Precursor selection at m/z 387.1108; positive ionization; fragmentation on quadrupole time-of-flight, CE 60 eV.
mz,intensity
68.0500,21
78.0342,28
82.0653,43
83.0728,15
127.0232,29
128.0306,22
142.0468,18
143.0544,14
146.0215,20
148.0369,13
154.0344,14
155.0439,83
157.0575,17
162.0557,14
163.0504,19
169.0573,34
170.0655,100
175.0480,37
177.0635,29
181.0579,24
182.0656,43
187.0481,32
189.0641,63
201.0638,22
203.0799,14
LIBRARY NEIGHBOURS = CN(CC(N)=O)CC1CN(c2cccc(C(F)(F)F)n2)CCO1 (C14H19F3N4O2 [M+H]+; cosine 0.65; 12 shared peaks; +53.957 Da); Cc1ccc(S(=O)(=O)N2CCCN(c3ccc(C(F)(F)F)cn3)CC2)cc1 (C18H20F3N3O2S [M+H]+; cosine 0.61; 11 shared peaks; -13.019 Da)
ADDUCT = [M+H]+
FORMULA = C16H17F3N4O2S
FRAGMENTS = 189.0641 C8H8F3N2+; 187.0481 C8H6F3N2+; 177.0635 C7H8F3N2+; 175.0480 C7H6F3N2+; 169.0573 C8H7F2N2+; 128.0306 C6H4F2N+; 82.0653 C5H8N+; 78.0342 C5H4N+
NAME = 1-(pyridine-3-sulfonyl)-4-[5-(trifluoromethyl)pyridin-2-yl]-1,4-diazepane
SMILES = O=S(=O)(c1cccnc1)N1CCCN(c2ccc(C(F)(F)F)cn2)CC1
